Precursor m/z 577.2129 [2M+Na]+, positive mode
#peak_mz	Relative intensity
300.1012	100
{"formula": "C15H16FNO3", "fragments": "300.1012 C15H16FNNaO3+", "rdbe": "8", "instrument": "Bruker timsTOF Pro 2", "collision_energy": "40 eV", "ccs": "223.3"}
